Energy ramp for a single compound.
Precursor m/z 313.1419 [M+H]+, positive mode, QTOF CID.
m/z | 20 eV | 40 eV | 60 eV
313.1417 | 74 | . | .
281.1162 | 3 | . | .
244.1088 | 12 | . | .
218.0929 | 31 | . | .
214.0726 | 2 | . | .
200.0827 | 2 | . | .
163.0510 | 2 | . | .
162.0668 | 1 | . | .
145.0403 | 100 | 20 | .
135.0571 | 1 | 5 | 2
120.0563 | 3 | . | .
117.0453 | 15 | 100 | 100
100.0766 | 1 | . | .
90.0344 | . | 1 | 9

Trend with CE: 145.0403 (C8H5N2O+) dominant early, 117.0453 (C7H5N2+) dominant late.
Q: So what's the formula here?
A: C15H16N6O2
Q: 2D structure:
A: COC1CC(c2ncn[nH]2)N(C(=O)c2ccc3cc[nH]c3n2)C1
